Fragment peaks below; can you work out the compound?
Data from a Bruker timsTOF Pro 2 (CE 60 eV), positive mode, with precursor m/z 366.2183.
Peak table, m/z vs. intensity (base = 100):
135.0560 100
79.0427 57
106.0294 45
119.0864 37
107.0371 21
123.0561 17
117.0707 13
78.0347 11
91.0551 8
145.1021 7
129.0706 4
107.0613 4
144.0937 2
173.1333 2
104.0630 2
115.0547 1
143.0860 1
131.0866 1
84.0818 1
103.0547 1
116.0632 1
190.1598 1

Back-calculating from [M+H]+, 366.2183 - 1.0073 yields a neutral mass of 365.2110 Da.
Of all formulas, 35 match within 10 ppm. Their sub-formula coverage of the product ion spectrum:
C19H28FN3O3 -1.2 ppm, 83%
C13H29FN7O2P +1.6 ppm, 48%
C22H27N3O2 +1.9 ppm, 83%
C15H24FN9O +6.1 ppm, 83%
C19H31N3O2S -7.3 ppm, 83%
Tied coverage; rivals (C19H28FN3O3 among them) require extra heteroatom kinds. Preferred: C22H27N3O2, +1.9 ppm, RDBE 11.
My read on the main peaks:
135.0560 C7H7N2O+, loss of C15H21NO
119.0864 C9H11+, loss of C13H17N3O2
107.0371 C6H5NO+, loss of C16H23N2O
106.0294 C6H4NO+, loss of C16H24N2O
79.0427 C5H5N+, loss of C17H23N2O2
Bond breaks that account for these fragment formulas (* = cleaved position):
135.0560 *CNC(=O)c1ccncc1
119.0864 *C(*)c1ccc(CC)cc1
107.0371 *C(=O)c1ccncc1
106.0294 *C(=O)c1ccncc1
Taken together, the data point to N-{3-[3-(4-ethylphenyl)piperidin-1-yl]-3-oxopropyl}pyridine-4-carboxamide (C22H27N3O2; CCc1ccc(C2CCCN(C(=O)CCNC(=O)c3ccncc3)C2)cc1).
